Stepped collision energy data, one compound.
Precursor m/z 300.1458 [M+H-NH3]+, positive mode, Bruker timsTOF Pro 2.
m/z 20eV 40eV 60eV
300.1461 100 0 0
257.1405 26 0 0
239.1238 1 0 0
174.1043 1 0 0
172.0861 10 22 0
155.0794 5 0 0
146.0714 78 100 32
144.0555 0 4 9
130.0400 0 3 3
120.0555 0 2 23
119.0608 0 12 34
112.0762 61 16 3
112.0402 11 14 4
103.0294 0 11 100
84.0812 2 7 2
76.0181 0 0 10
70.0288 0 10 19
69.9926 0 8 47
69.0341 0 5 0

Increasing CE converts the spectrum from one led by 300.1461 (C15H18N5O2+) to one led by 103.0294 (C6H3N2+).
FORMULA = C15H20N6O2
SMILES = C1CN(c2cc(C#N)ccn2)CCN1CCCC(=O)NC(N)=O
